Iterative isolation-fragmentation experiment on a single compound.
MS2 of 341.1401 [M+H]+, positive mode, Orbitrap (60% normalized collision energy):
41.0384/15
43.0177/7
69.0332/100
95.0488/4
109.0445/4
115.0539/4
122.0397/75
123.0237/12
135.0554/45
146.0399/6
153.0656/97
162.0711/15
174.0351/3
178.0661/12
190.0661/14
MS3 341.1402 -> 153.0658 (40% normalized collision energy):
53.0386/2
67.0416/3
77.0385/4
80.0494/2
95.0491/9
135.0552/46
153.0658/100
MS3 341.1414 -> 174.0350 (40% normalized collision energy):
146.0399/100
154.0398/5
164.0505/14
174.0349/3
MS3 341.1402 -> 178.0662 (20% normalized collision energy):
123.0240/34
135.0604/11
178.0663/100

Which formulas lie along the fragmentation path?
C18H18FN4O2+ -(C8H13N3O)-> C10H5FNO+
C18H18FN4O2+ -(C8H9N3O)-> C10H9FNO+
What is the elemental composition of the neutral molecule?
C18H17FN4O2
Structural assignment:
O=C(NCCc1coc(-c2ccc(F)cc2)n1)c1n[nH]c2c1CCC2
